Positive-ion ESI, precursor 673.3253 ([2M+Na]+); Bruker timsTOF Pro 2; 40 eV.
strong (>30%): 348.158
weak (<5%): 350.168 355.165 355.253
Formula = C20H23NO3
Fragments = 348.158 C20H23NNaO3+
